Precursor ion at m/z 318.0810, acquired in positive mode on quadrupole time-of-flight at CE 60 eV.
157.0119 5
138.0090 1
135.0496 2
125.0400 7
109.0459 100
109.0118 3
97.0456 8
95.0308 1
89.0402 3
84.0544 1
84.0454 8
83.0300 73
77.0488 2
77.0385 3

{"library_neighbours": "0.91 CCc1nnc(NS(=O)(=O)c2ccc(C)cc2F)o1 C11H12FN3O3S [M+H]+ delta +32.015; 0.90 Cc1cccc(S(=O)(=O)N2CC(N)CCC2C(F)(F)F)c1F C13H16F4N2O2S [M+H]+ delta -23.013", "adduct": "[M+H]+", "neutral_mass": "317.0733", "candidate_formulas": "C13H16FNO5S (+1.3 ppm), C19H9F2N3 (-8.6 ppm), C10H18Cl2FN3O3 (+8.8 ppm); 56 CHNOPSFCl formulas within 10 ppm", "formula": "C13H16FNO5S", "precursor_ion": "C13H17FNO5S+", "fragments": "157.0119 C7H6FOS+, 109.0459 C7H6F+, 97.0456 C6H6F+, 84.0454 C4H6NO+, 77.0385 C6H5+", "diagnostic_ions": "109.0459 = fluorobenzyl, 77.0385 = phenyl", "smiles": "COC(=O)C1CN(S(=O)(=O)c2ccc(C)cc2F)CCO1", "name": "methyl 4-(2-fluoro-4-methylbenzenesulfonyl)morpholine-2-carboxylate"}
